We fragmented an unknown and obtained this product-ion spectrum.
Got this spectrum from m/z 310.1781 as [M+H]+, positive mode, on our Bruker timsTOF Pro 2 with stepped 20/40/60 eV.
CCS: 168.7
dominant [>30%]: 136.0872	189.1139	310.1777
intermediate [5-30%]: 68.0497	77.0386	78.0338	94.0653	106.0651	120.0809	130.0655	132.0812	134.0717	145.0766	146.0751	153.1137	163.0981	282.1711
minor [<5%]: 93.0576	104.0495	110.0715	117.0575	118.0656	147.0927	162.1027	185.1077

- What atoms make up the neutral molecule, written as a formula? C16H19N7
- Which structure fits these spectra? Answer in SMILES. c1cccc(-n2cc(CNC3CCc4nc(C)nn4C3)nn2)c1
